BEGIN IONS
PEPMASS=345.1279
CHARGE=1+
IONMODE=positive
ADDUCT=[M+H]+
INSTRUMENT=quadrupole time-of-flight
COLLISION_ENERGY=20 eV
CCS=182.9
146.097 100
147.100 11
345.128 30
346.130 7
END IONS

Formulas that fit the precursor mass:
C11H20N8OS2 (+1.4 ppm), C16H25O4PS (-1.4 ppm), C9H22FN6O3PS (+3.0 ppm), C18H20N2O3S (+3.4 ppm); 79 CHNOPSFCl formulas within 10 ppm
What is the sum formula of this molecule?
C18H20N2O3S
Give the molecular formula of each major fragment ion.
146.097 C10H12N+
Structure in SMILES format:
CC1Cc2ccccc2N1CC(=O)Nc1cccc(S(C)(=O)=O)c1
What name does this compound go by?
N-(3-methanesulfonylphenyl)-2-(2-methyl-2,3-dihydro-1H-indol-1-yl)acetamide
